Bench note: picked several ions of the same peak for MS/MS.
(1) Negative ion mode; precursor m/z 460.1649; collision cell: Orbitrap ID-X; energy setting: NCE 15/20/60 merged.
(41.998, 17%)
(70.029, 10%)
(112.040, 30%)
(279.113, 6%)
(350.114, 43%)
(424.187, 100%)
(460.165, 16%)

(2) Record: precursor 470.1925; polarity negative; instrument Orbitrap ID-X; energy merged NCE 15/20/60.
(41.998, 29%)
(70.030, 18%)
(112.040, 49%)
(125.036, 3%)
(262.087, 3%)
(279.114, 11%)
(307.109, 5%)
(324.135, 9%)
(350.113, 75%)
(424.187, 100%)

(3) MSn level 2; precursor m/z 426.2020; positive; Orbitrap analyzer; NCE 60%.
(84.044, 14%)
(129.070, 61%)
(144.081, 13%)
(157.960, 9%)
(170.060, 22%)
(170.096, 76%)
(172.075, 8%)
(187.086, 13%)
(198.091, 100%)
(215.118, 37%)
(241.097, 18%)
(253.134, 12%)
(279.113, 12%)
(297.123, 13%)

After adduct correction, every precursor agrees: 425.1955 from 460.1649 as [M+Cl]-, 425.1943 from 470.1925 as [M+HCOO]-, 425.1947 from 426.2020 as [M+H]+.
FORMULA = C23H27N3O5
FRAGMENTS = from the [M+HCOO]- precursor, 424.187 C23H26N3O5-; 350.113 C19H16N3O4-; 112.040 C5H6NO2-; 70.030 C3H4NO-; 41.998 CNO-
SMILES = c12c(C#CCCCNC(=O)OC(C)(C)C)cccc1C(=O)N(C1CCC(=O)NC1=O)C2
